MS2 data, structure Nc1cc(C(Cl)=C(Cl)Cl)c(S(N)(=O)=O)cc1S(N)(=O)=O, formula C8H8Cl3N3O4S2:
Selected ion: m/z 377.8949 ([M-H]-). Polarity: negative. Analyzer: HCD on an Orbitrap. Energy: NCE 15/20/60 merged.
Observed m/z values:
74.003:23 79.981:24 106.996:22 115.030:60 135.002:29 142.041:47 241.979:24 341.916:999
